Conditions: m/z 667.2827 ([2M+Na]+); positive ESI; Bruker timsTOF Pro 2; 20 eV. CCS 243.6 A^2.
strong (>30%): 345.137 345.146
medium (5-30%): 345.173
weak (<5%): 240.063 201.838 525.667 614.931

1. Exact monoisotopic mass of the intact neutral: 322.1481
2. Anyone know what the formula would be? C20H19FN2O
3. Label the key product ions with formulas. 345.137 C20H19FN2NaO+
